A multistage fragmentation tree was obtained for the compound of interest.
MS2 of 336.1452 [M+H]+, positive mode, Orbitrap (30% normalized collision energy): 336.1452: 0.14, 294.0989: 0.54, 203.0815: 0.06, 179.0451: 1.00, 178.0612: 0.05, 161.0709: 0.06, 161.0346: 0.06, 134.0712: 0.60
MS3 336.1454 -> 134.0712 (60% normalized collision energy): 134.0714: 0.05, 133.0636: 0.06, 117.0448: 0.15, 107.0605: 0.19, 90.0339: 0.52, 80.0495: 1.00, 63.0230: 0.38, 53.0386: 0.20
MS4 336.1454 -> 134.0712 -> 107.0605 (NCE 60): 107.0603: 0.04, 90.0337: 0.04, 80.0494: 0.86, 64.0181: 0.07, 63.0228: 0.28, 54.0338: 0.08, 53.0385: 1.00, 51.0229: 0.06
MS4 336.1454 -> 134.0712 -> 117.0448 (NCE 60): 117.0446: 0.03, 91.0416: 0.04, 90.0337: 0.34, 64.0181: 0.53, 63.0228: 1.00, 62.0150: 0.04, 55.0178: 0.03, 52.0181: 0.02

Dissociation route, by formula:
C18H18N5O2+ -(C11H10N2O2)-> C7H8N3+ -(CHN)-> C6H7N2+
C18H18N5O2+ -(C11H10N2O2)-> C7H8N3+ -(H3N)-> C7H5N2+
Give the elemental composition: C18H17N5O2. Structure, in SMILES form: CC(C)n1ncc2ccc(NC(=O)c3cc(-c4ccco4)[nH]n3)cc21.
